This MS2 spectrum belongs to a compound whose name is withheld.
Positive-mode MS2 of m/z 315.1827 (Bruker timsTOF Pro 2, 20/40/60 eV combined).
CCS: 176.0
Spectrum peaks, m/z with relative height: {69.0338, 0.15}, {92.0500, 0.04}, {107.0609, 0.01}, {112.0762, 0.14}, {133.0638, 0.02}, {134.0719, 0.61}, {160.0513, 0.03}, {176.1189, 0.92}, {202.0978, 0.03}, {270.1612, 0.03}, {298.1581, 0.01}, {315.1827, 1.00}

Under [M+H]+, neutral M equals 315.1827 - 1.0073 = 314.1754 Da.
Formula: C17H22N4O2, +3.7 ppm, RDBE 9 (one of 26 candidates at 10 ppm).
How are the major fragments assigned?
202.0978 C11H12N3O+, loss of C6H11NO
176.1189 C10H14N3+, loss of C7H9NO2
160.0513 C8H6N3O+, loss of C9H17NO
134.0719 C7H8N3+, loss of C10H15NO2
112.0762 C6H10NO+, loss of C11H13N3O
92.0500 C6H6N+, loss of C11H17N3O2
69.0338 C4H5O+, loss of C13H18N4O
Record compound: (2S,4S)-4-methyl-6-oxo-N-(1-propyl-1H-1,3-benzodiazol-2-yl)piperidine-2-carboxamide [C17H22N4O2] CCCn1c(NC(=O)C2CC(C)CC(=O)N2)nc2ccccc21
